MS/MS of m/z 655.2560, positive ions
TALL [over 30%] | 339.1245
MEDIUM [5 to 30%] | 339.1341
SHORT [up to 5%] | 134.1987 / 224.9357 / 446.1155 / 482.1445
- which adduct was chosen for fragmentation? [2M+Na]+
- MONOISOTOPIC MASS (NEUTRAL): 316.1336
- Formula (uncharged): C16H17FN4O2
- Which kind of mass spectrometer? Bruker timsTOF Pro 2
- Energy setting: 40 eV
- CCS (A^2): 289.6
